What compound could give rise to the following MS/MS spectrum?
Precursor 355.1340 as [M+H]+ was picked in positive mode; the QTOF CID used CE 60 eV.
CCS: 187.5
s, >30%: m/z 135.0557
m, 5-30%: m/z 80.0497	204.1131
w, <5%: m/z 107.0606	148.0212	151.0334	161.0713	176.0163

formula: C17H18N6OS
groups: amide, aniline nitrogen, piperazine, thiophene, pyrazole, pyrimidine
smiles: O=C(c1cnn2c1CCC2)N1CCN(c2ncnc3sccc23)CC1
